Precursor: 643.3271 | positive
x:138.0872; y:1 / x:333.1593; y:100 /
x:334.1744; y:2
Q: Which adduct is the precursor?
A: [2M+Na]+
Q: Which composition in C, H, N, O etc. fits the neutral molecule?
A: C16H23FN2O3
Q: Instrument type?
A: Bruker timsTOF Pro 2
Q: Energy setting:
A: 40 eV
Q: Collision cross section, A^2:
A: 237.9
